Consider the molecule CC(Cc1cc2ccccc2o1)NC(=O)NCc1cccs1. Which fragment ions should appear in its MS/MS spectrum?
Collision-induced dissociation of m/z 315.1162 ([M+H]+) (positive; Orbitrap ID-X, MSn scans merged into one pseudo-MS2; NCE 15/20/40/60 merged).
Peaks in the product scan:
[44.0494, 100] <C2H6N+>;[53.0385, 12];[91.0541, 19] <C7H7+>;[97.0105, 31] <C5H5S+>;[131.0853, 26] <C10H11+>;[159.0804, 26] <C11H11O+>;[183.0586, 24] <C8H11N2OS+>;[315.1161, 11] <C17H19N2O2S+>
